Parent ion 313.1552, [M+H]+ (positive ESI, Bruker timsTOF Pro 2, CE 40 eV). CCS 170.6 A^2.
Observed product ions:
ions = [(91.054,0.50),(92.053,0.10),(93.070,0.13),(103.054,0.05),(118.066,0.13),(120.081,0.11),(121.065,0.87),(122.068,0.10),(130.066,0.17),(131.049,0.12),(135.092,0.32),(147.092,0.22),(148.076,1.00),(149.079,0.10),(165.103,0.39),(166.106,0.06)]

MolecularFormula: C18H20N2O3. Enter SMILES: COc1ccccc1CC(=O)NC1CCOC1c1cccnc1.
